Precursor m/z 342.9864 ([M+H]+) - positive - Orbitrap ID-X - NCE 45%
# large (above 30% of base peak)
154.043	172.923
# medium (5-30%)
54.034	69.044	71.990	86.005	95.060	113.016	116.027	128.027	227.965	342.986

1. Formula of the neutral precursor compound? C11H11BrN4O2S
2. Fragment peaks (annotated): 227.965 C8H7BrNO2+; 172.923 C5H2BrO2+; 154.043 C6H8N3S+; 128.027 C4H6N3S+; 116.027 C3H6N3S+; 113.016 C4H5N2S+; 69.044 C3H5N2+; 54.034 C3H4N+
3. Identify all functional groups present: amide, furan, aryl bromide
4. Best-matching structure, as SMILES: Cc1nnc(N2CC(NC(=O)c3ccc(Br)o3)C2)s1
